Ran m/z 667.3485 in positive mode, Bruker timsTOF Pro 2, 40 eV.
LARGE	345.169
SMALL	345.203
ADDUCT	[2M+Na]+
NEUTRAL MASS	322.1794
FORMULA	C19H22N4O
FRAGMENTS	345.169 C19H22N4NaO+
